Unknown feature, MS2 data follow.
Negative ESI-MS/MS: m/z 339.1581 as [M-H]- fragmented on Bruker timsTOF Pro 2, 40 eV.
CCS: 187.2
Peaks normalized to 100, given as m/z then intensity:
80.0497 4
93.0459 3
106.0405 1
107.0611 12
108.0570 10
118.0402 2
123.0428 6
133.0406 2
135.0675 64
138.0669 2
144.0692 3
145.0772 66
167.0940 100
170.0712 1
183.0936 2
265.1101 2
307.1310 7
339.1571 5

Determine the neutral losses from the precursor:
CH4O (methanol) to 307.1310
Which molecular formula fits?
C17H20N6O2
Please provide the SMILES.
COC1CN(C(=O)c2cnn3c(C)c(C)ccc23)CC1c1c[nH]nn1
